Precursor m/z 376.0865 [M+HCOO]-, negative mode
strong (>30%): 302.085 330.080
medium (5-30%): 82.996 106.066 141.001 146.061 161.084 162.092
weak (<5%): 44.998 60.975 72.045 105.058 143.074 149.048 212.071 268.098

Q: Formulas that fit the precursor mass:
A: C10H17N7O2S2 (-0.7 ppm), C17H17NO4S (+1.4 ppm), C17H15ClFN3O (-1.4 ppm), C15H19F2NOS2 (+2.1 ppm), C12H18ClN5O2S (+4.0 ppm); 31 CHNOPSFCl formulas within 5 ppm
Q: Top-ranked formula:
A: C17H17NO4S
Q: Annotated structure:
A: CCC(=O)Nc1cc(C(=O)OCC(=O)c2cccs2)ccc1C
Q: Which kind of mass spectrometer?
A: Orbitrap ID-X, MSn scans merged into one pseudo-MS2
Q: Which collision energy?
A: merged NCE 15/20/40/60
